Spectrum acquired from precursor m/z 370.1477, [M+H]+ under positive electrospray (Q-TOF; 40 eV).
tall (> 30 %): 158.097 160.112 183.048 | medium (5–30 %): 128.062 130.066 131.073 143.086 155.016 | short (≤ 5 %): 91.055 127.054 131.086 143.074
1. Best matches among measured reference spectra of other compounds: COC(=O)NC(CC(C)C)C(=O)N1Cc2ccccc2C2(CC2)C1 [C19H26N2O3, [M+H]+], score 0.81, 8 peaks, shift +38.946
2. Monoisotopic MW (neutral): 369.1399
3. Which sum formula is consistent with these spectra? C21H23NO3S
4. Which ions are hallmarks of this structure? 91.055 = benzyl/tropylium
5. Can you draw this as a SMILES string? CCS(=O)(=O)c1cccc(CC(=O)N2Cc3ccccc3C3(CC3)C2)c1
